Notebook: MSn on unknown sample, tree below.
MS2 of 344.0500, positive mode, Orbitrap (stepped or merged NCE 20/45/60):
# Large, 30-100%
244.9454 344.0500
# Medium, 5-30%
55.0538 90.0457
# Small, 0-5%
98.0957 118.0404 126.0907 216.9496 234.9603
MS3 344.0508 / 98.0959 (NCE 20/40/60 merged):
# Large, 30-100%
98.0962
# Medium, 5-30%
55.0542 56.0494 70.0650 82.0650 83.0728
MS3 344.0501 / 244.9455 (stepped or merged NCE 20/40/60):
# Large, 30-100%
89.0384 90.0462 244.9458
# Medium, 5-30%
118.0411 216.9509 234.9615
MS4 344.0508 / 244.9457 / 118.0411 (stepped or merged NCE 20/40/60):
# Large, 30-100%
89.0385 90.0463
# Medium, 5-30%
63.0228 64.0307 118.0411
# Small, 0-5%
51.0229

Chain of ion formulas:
C14H19INO+, minus C8H7IO gives C6H12N+
C14H19INO+, minus C6H13N gives C8H6IO+, minus I gives C8H6O+
What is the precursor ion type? [M+H]+. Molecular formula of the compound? C14H18INO. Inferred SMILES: Cc1ccc(C(=O)N2CCCCCC2)cc1I.
